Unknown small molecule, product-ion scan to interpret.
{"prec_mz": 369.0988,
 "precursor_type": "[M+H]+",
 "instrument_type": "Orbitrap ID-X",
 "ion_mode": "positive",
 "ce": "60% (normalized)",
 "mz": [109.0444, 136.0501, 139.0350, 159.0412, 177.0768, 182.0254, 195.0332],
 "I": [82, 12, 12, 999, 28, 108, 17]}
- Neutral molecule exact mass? 368.0919
- Which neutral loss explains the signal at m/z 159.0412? C8H10N4OS
- So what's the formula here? C16H15F3N4OS
- Translate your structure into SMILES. CCCc1cc(=O)nc2[nH]nc(SCc3cccc(C(F)(F)F)c3)n12
